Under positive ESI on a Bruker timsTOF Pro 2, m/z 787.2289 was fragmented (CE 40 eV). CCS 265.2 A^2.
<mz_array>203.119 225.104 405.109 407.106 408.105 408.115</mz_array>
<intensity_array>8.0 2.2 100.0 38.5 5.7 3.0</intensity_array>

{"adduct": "[2M+Na]+", "formula": "C20H19ClN4O2", "rdbe": "13", "smiles": "c1c(Cl)cccc1-c1noc(CN2CCC(C(N)=O)(c3ccccc3)C2)n1"}
